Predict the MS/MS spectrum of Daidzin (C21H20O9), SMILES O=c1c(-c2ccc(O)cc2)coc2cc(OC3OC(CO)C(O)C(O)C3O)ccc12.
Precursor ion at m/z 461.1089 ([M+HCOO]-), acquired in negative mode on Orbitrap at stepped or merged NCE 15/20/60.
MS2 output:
mass/charge	rel_int
44.998	16.3
132.021	2.8
208.052	2.1
223.039	6.0
224.047	3.6
251.034	4.6
252.042	40.3
253.050	100.0
415.102	30.0
461.107	2.9
